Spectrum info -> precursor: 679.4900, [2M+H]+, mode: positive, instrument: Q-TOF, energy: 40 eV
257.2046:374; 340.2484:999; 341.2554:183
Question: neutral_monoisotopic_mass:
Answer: 339.2423
Question: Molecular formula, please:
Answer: C20H29N5
Question: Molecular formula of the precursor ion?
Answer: C40H59N10+
Question: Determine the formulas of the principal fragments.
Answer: 340.2484 C20H30N5+
Question: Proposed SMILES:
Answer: Cn1cnnc1CN1CCC2(CCN(Cc3ccccc3)CC2)CC1
